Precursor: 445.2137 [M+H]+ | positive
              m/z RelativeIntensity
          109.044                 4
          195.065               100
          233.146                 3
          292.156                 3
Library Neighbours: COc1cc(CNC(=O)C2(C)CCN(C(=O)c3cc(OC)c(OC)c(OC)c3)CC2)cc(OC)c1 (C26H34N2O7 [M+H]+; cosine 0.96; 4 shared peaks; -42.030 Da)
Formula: C24H29FN2O5
Fragments: 195.065 C10H11O4+; 109.044 C7H6F+
Smiles: c1(OC)cc(C(=O)N2CCCC(C)(C(=O)NCc3ccc(F)cc3)C2)cc(OC)c1OC
Instrument: Orbitrap ID-X
Collision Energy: 30% (normalized)
